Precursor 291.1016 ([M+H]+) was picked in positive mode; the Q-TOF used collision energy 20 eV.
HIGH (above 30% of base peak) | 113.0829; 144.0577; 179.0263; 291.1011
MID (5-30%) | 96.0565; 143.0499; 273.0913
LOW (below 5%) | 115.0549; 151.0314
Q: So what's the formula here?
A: C14H15ClN4O
Q: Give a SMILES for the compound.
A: Cc1nc(CNC(=O)C2CC2c2ccc(Cl)cc2)n[nH]1
Q: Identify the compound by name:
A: 2-(4-chlorophenyl)-N-[(5-methyl-1H-1,2,4-triazol-3-yl)methyl]cyclopropane-1-carboxamide
